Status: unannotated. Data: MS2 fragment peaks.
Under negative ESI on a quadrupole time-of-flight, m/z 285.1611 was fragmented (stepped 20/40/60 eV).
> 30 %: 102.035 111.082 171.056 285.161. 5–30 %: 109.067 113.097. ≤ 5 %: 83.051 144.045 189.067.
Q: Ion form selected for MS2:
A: [M-H]-
Q: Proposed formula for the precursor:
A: C17H21N2O2-
Q: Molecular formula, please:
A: C17H22N2O2
Q: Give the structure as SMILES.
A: CC1CCCCC1OCCNC(=O)c1ccc(C#N)cc1
Q: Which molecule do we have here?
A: 4-cyano-N-{2-[(2-methylcyclohexyl)oxy]ethyl}benzamide
